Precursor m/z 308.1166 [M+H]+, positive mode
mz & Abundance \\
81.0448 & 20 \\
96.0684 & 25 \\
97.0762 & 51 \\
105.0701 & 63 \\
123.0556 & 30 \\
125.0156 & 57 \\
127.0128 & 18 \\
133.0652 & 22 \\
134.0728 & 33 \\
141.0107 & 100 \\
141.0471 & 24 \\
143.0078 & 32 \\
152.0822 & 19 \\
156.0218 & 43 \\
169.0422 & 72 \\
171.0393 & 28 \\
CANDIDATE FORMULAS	C10H15F2N5O4 (+0.4 ppm), C15H18ClN3O2 (+1.9 ppm), C10H19Cl2N7 (+4.6 ppm), C11H22N3O3PS (-8.5 ppm); 42 CHNOPSFCl formulas within 10 ppm
FORMULA	C15H18ClN3O2
SMILES	CCOc1cc(Cl)ccc1CNC(=O)c1cc(C)nn1C
INSTRUMENT	Bruker timsTOF Pro 2
COLLISION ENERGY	40 eV
CCS	179.0
